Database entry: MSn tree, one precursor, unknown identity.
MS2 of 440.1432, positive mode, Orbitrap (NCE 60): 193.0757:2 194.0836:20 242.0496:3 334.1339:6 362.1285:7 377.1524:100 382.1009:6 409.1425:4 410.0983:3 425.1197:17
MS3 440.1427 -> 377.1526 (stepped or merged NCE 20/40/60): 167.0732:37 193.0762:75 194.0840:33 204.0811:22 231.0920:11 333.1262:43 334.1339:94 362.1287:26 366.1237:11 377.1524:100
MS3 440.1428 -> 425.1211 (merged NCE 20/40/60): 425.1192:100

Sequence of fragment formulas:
C26H22N3O2S+ -(CH3OS)-> C25H19N3O+
C26H22N3O2S+ -(CH3)-> C25H19N3O2S+
ADDUCT: [M+H]+
FORMULA: C26H21N3O2S
CLASS: Imidazoles
SMILES: COc1ccc2cc(-c3nc(-c4ccc([S+](C)[O-])cc4)[nH]c3-c3ccncc3)ccc2c1
